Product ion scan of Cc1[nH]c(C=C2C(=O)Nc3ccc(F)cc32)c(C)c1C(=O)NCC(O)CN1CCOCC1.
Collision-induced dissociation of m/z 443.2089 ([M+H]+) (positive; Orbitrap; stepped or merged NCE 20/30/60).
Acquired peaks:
Large [above 30% of base peak]: [283.0883 [C16H12FN2O2+]]
Medium [5-30%]: [144.1021 [C7H14NO2+], 161.1286 [C7H17N2O2+], 214.0668, 238.0668 [C15H9FNO+], 255.0933 [C15H12FN2O+], 443.2093 [C23H28FN4O4+]]
Small [below 5%]: [189.0463]
